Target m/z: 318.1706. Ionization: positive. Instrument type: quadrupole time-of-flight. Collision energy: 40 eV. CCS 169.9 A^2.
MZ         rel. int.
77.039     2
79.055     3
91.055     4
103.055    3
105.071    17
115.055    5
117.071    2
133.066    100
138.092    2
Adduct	[M+H]+
Neutral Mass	317.1627
Precursor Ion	C18H24NO4+
Fragments	133.066 C9H9O+; 115.055 C9H7+; 105.071 C8H9+; 91.055 C7H7+
Diagnostic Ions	91.055 = benzyl/tropylium; 77.039 = phenyl
Formula	C18H23NO4
Rdbe	8
Groups	carboxylic acid; amide; benzene ring; piperidine
Smiles	O=C(O)CCC1CCCCN1C(=O)C1OCCc2ccccc21
